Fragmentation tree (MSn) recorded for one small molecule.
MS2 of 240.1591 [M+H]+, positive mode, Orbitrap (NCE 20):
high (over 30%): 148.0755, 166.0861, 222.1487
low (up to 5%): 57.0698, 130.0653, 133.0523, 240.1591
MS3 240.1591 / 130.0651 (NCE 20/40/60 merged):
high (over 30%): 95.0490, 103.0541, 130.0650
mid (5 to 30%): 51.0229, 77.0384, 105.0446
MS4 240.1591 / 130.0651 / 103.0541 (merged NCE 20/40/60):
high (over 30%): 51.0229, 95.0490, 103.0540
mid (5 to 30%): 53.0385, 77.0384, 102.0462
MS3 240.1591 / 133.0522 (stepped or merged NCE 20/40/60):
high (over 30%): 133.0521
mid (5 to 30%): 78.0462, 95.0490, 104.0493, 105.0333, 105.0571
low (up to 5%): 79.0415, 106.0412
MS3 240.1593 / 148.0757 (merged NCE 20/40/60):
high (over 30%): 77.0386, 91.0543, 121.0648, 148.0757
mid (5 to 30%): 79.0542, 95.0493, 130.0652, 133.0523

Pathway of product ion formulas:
C13H22NO3+, minus C4H14O3 gives C9H8N+, minus CHN gives C8H7+
C13H22NO3+, minus C5H15O2 gives C8H7NO+
C13H22NO3+, minus C4H12O2 gives C9H10NO+
Question: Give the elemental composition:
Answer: C13H21NO3
Question: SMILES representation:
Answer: CC(C)(C)NCC(O)c1ccc(O)c(CO)c1
Question: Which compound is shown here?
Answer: Salbutamol
